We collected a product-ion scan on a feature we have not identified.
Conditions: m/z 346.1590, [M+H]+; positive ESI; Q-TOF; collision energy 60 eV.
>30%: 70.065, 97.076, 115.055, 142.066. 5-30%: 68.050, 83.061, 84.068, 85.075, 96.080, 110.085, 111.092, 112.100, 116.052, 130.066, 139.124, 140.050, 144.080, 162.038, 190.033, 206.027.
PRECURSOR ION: C18H24N3O2S+
FRAGMENTS: 142.066 C10H8N+; 97.076 C5H9N2+; 70.065 C4H8N+
FORMULA: C18H23N3O2S
RDBE: 9
SMILES: Cc1ccnc2c(S(=O)(=O)N3CCN(C4CCC4)CC3)cccc12
